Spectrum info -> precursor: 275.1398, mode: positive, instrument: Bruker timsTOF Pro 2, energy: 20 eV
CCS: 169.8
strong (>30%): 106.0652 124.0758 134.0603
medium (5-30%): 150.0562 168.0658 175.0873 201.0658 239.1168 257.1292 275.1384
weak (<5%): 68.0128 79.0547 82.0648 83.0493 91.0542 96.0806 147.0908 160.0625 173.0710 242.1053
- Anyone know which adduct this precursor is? [M+H]+
- Candidate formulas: C12H19FN2O4 (-1.3 ppm), C15H18N2O3 (+2.8 ppm), C12H22ClF3O (+5.1 ppm), C8H15FN8O2 (+8.5 ppm); 19 CHNOPSFCl formulas within 10 ppm
- Top-ranked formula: C15H18N2O3
- Ion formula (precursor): C15H19N2O3+
- Main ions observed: 257.1292 C15H17N2O2+; 201.0658 C11H9N2O2+; 175.0873 C10H11N2O+; 168.0658 C8H10NO3+; 150.0562 C8H8NO2+; 134.0603 C8H8NO+; 124.0758 C7H10NO+; 106.0652 C7H8N+
- Total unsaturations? 8
- SMILES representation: C(=O)(Nc1ccc(C)cc1)c1cc(CCC(C)O)on1
